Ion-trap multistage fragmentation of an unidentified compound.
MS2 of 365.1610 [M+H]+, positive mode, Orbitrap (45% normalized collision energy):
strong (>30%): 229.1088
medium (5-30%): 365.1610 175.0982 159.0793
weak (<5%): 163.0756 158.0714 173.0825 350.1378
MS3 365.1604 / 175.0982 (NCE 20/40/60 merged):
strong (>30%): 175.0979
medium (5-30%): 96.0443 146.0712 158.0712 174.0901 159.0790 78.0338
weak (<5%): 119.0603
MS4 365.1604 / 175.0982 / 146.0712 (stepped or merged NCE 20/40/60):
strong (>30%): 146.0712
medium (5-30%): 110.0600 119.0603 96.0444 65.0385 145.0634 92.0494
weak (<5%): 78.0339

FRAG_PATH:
C20H21N4O3+, minus C11H10O3 gives C9H11N4+, minus CH3N gives C8H8N3+
formula	C20H20N4O3
smiles	COc1ccc2c(c1)CC(C(=O)NCc1ccnc(-n3ccnc3)c1)CO2
